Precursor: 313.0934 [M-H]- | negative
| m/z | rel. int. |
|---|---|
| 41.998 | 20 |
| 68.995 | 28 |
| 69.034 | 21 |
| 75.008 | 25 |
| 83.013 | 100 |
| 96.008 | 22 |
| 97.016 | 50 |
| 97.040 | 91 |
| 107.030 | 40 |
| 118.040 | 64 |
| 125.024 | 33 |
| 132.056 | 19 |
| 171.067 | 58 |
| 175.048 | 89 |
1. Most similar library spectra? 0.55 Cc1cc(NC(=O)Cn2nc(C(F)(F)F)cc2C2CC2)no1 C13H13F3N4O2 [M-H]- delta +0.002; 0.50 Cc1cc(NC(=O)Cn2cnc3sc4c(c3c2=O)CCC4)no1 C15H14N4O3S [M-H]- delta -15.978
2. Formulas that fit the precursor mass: C15H14N4O4 (-2.6 ppm), C15H17ClF2N2O (+3.0 ppm), C14H17F2N2O2P (+3.5 ppm); 24 CHNOPSFCl formulas within 5 ppm
3. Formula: C15H14N4O4
4. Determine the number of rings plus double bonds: 11
5. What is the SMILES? Cc1cc(=O)c(OCC(=O)NCc2nnc3ccccn23)co1
6. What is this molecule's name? 2-[(6-methyl-4-oxo-4H-pyran-3-yl)oxy]-N-([1,2,4]triazolo[4,3-a]pyridin-3-ylmethyl)acetamide
7. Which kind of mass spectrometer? Orbitrap ID-X
8. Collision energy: 60% (normalized)
